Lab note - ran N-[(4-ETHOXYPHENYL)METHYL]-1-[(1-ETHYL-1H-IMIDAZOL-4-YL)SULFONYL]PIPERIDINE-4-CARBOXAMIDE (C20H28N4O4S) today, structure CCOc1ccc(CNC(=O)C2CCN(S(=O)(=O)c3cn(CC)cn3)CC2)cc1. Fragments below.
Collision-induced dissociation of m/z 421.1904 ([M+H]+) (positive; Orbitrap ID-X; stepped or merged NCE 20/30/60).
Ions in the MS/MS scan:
- Intense: 107.049 135.080 [C9H11O+]
- Moderate: 121.065 [C8H9O+] 171.002 376.133 [C18H22N3O4S+] 421.192 [C20H29N4O4S+]
- Faint: 172.006 177.032 270.091
